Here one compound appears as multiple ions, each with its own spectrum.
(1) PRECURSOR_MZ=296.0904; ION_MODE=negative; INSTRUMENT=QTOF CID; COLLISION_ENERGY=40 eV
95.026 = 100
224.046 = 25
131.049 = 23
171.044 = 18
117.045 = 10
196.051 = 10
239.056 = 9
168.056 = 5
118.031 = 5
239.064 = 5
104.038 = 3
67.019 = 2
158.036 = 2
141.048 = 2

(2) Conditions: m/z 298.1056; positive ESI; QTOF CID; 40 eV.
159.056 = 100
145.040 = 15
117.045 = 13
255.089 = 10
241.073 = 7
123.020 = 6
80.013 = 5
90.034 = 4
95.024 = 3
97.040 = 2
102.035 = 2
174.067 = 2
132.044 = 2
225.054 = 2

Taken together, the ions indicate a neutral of 297.0977 from 296.0904 as [M-H]-; 297.0983 from 298.1056 as [M+H]+.
Question: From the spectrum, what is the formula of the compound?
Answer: C13H11N7O2
Question: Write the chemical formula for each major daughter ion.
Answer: from the [M-H]- precursor, 196.051 C11H6N3O-; 168.056 C10H6N3-; 118.031 C7H4NO-; 95.026 C4H3N2O-
Question: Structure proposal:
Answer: Cn1nnnc1-c1cccc(NC(=O)c2ccc(=O)[nH]n2)c1
Question: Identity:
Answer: N-[3-(1-methyl-1H-1,2,3,4-tetrazol-5-yl)phenyl]-6-oxo-1,6-dihydropyridazine-3-carboxamide
